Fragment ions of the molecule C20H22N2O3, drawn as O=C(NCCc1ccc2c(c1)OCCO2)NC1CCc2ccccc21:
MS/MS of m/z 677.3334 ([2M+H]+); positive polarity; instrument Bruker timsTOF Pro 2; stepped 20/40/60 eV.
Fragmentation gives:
117.070 261 C9H9+
163.076 733 C10H11O2+
180.103 348 C10H14NO2+
206.082 109 C11H12NO3+
223.108 200 C11H15N2O3+
339.171 999 C20H23N2O3+
Collision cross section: 258.9
